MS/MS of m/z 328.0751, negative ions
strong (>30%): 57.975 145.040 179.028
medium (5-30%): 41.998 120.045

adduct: [M-H]-
neutral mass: 329.0834
candidate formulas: C10H16N7O2PS (0.0 ppm), C13H19ClF3NOS (-1.3 ppm), C16H15N3O3S (-3.1 ppm), C8H17ClFN7O2S (-4.0 ppm); 35 CHNOPSFCl formulas within 5 ppm
formula: C16H15N3O3S
fragments: 179.028 C8H7N2OS-; 145.040 C8H5N2O-; 120.045 C7H6NO-; 57.975 CNS-; 41.998 CNO-
diagnostic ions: 41.998 = cyanate
smiles: COc1cccc(NC(=O)NC(=S)NC(=O)c2ccccc2)c1
instrument: Orbitrap ID-X
collision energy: NCE 15/20/60 merged
